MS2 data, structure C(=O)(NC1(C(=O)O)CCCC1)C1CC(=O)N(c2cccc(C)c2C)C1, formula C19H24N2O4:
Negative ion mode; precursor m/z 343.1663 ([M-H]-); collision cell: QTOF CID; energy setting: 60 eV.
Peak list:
138.0923; 1000 C8H12NO-
128.0713; 914 C6H10NO2-
98.0247; 302 C4H4NO2-
120.0817; 301 C8H10N-
166.0874; 218 C9H12NO2-
82.0659; 145 C5H8N-
110.0247; 124 C5H4NO2-
109.0163; 81 C5H3NO2-
